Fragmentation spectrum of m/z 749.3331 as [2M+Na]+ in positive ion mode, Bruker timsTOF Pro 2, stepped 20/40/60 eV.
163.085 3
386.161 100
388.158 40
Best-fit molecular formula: C19H26ClN3O2
Best-matching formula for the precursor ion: C38H52Cl2N6NaO4+
Fragment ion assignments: 163.085 C7H12N2NaO+
Top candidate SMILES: CC(=O)NC1CCCN(C(=O)CN2CCCc3ccc(Cl)c(C)c32)C1
